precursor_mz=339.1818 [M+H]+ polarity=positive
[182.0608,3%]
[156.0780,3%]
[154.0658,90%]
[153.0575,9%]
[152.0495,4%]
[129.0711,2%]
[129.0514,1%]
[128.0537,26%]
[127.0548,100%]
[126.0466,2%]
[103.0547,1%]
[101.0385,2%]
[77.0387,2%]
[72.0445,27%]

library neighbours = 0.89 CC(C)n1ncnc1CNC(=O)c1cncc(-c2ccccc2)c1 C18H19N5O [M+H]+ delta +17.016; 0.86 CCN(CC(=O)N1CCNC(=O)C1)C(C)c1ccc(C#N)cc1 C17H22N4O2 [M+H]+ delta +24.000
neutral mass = 338.1743
formula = C19H22N4O2
precursor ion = C19H23N4O2+
rdbe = 11
smiles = c1(-c2cncc(C(=O)N3CCN(C(=O)N(C)C)CC3)c2)ccccc1
instrument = Bruker timsTOF Pro 2
collision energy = 60 eV
ccs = 185.6
